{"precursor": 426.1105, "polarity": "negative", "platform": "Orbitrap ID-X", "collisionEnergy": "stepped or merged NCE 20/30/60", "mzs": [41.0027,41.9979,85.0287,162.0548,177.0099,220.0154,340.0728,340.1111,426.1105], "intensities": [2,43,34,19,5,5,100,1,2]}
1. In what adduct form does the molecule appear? [M-H]-
2. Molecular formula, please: C23H22ClNO5
3. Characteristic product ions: 41.9979 = cyanate
4. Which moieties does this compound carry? carboxylic acid; amide; benzene ring; furan; aryl chloride
5. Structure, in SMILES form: C(=O)(O)C(C)(C)Oc1ccc(CCNC(=O)c2ccc(-c3ccc(Cl)cc3)o2)cc1
